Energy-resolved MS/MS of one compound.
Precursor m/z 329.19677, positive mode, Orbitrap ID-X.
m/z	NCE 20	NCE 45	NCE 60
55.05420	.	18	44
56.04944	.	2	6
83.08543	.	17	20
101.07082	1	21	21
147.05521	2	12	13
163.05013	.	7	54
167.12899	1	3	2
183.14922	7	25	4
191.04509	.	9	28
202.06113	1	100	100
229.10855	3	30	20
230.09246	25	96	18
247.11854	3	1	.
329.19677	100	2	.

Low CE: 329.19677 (C18H25N4O2+) most intense. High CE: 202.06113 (C10H8N3O2+) most intense.
ADDUCT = [M+H]+
FRAGMENTS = 230.09246 C12H12N3O2+, 229.10855 C12H13N4O+, 202.06113 C10H8N3O2+, 183.14922 C10H19N2O+, 147.05521 C8H7N2O+, 101.07082 C4H9N2O+, 83.08543 C6H11+, 55.05420 C4H7+
FORMULA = C18H24N4O2
SMILES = C1CCCCC1NCCCNC(=O)c1nc(=O)c2ccccc2[nH]1
